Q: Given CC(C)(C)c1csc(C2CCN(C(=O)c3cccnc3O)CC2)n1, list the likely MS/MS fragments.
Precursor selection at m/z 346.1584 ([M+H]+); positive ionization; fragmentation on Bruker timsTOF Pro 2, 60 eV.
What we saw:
DOMINANT (30-100%):
122.0243 94.0294
INTERMEDIATE (5-30%):
225.1426 208.1163 193.0926 192.0849 142.0692 82.0662
MINOR (0-5%):
223.1273 196.1159 182.1002 180.0848 165.0611 126.0380 93.0581 67.0188 66.0349
Collision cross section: 175.7
